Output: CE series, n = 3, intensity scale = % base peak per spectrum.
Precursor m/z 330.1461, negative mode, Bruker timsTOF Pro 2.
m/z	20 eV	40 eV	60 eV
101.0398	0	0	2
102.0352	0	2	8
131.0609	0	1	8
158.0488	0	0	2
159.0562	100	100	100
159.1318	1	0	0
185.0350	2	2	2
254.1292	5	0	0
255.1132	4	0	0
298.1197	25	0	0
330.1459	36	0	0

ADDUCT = [M-H]-
FRAGMENTS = 298.1197 C16H16N3O3-, 159.0562 C9H7N2O-
FORMULA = C17H21N3O4
SMILES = COC(=O)C(CC(C)C)NC(=O)Cc1n[nH]c(=O)c2ccccc12
